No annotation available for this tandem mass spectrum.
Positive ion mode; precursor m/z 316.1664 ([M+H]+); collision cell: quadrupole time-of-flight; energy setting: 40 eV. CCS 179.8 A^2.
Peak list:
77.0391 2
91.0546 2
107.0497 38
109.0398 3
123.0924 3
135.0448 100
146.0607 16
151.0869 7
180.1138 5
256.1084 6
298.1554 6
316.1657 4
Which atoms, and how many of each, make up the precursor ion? C17H22N3O3+. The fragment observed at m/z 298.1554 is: C17H20N3O2+. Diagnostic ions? 91.0546 = benzyl/tropylium, 77.0391 = phenyl. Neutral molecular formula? C17H21N3O3. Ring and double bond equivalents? 9. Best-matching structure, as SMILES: CC(C)c1cc(C(=O)N(C)Cc2ccc(C(=O)O)cc2)n(C)n1.
